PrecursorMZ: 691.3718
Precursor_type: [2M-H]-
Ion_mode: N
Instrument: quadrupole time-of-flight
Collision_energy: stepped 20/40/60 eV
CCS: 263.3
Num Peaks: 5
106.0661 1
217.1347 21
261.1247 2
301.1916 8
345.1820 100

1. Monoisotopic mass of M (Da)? 346.1893
2. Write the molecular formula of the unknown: C19H26N2O4
3. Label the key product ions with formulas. 345.1820 C19H25N2O4-; 301.1916 C18H25N2O2-; 217.1347 C13H17N2O-
4. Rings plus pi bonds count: 8
5. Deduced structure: CCC(C)C(=O)N1CCCC(C(=O)Nc2cc(C(=O)O)ccc2C)C1
6. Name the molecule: 4-methyl-3-[1-(2-methylbutanoyl)piperidine-3-amido]benzoic acid
